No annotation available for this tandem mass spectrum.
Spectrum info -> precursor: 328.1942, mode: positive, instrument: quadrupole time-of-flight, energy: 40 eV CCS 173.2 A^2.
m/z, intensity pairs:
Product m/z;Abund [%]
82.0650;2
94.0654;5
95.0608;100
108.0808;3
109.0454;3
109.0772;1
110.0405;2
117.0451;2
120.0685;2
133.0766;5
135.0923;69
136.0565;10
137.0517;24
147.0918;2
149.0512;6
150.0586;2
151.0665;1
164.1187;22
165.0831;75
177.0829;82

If [M+H]+ is correct, the neutral compound is 328.1942 - 1.0073 = 327.1869 Da.
24 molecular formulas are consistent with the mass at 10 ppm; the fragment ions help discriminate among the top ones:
C15H23F2N5O -0.4 ppm, 100%
C18H22FN5 +3.1 ppm, 100%
C15H26FN5S -7.2 ppm, 100%
Candidate C18H22FN5 preferred (+3.1 ppm, RDBE 10); candidates such as C15H23F2N5O achieve the same coverage only with more heteroatom kinds.
Fragment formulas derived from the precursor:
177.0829 C10H10FN2+, loss of C8H13N3
165.0831 C9H10FN2+, loss of C9H13N3
137.0517 C7H6FN2+, loss of C11H17N3
135.0923 C8H11N2+, loss of C10H12FN3
95.0608 C5H7N2+, loss of C13H16FN3
Fragment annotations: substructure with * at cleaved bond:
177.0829 *Cc1nc2c(F)cccc2n1CC
165.0831 *c1nc2c(F)cccc2n1CC
137.0517 *c1nc2c(F)cccc2n1*
135.0923 *CCCC(*)c1cnn(C)c1
Confirmed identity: 1-ethyl-4-fluoro-2-{[2-(1-methyl-1H-pyrazol-4-yl)pyrrolidin-1-yl]methyl}-1H-1,3-benzodiazole, C18H22FN5, c1nn(C)cc1C1CCCN1Cc1nc2c(F)cccc2n1CC
